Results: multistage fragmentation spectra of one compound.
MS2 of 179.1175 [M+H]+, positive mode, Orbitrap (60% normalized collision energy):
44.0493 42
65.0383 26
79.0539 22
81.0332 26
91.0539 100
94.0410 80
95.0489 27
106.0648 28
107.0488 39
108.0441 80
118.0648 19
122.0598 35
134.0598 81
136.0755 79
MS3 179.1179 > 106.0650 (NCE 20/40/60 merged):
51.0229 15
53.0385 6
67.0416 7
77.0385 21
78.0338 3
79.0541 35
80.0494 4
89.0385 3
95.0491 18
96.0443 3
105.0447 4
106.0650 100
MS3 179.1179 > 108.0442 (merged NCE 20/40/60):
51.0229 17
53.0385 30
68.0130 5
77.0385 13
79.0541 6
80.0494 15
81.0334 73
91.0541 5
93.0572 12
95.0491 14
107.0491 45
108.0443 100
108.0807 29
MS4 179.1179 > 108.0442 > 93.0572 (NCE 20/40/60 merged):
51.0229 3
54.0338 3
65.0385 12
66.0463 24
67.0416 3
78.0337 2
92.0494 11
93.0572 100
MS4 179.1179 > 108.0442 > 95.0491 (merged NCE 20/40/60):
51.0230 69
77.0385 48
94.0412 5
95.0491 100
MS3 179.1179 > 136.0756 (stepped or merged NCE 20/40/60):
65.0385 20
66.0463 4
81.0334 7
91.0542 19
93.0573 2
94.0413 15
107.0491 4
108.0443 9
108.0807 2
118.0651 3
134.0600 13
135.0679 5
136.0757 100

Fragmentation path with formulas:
C10H15N2O+ -(C3H7NO)-> C7H8N+
C10H15N2O+ -(C4H9N)-> C6H6NO+
C10H15N2O+ -(C2H5N)-> C8H10NO+
1. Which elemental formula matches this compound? C10H14N2O
2. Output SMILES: Oc1ccc(N2CCNCC2)cc1
3. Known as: 1-(4-Hydroxyphenyl)piperazine
